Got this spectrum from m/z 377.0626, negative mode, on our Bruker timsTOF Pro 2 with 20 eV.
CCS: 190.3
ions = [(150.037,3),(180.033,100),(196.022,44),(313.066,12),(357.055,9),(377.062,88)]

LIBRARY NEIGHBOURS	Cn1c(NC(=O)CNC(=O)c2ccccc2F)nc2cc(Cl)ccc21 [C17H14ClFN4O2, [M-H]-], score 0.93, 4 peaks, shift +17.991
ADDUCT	[M-H]-
FORMULA	C17H13ClF2N4O2
PRECURSOR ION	C17H12ClF2N4O2-
SMILES	Cn1c(NC(=O)CNC(=O)c2ccc(F)cc2F)nc2cc(Cl)ccc21
